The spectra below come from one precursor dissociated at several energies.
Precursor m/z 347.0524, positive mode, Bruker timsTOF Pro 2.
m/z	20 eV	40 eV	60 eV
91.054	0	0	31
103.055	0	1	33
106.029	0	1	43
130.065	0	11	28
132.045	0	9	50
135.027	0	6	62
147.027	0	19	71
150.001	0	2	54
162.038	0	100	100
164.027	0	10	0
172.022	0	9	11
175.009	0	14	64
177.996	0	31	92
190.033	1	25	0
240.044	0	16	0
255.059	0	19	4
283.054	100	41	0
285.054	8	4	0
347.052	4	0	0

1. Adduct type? [M+H]+
2. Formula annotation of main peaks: 283.054 C15H11N2O2S+, 255.059 C14H11N2OS+, 177.996 C8H4NO2S+, 150.001 C7H4NOS+, 135.027 C8H7S+, 132.045 C8H6NO+, 91.054 C7H7+
3. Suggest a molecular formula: C16H14N2O3S2
4. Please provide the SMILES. CS(=O)Cc1cccc(NC(=O)c2csc(-c3ccoc3)n2)c1
